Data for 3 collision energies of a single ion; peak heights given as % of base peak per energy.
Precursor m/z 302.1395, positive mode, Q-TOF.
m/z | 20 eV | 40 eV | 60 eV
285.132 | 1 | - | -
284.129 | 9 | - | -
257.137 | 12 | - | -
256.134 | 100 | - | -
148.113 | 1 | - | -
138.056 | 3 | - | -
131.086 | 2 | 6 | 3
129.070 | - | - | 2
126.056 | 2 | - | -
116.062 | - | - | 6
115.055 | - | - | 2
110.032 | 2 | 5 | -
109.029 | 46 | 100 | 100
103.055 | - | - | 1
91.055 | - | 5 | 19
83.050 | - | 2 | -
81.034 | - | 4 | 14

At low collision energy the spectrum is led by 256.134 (C16H18NO2+); at high energy, 109.029 (C6H5O2+) takes over.
Ion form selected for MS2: [M+H]+
Fragment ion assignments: 256.134 C16H18NO2+, 109.029 C6H5O2+, 91.055 C7H7+, 81.034 C5H5O+
Deduce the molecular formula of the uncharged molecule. C17H19NO4
Give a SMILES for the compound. O=C(O)C(CC)(CNC(=O)c1coc(C)c1)c1ccccc1
